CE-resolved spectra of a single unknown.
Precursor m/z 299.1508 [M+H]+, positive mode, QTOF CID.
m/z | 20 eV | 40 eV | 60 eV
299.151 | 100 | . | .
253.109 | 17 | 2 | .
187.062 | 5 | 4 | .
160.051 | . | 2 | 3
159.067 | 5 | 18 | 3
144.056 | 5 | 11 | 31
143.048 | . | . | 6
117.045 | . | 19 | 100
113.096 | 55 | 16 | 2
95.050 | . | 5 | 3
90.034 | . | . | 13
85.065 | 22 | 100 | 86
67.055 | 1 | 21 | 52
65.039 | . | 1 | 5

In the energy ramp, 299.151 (C16H19N4O2+) starts as the base peak and 117.045 (C7H5N2+) ends as it.
{"fragments": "253.109 C14H13N4O+, 159.067 C8H7N4+, 117.045 C7H5N2+, 113.096 C7H13O+, 85.065 C5H9O+, 67.055 C5H7+", "formula": "C16H18N4O2", "smiles": "CCOC1(c2nc(-c3nccc4[nH]ccc34)no2)CCCC1"}
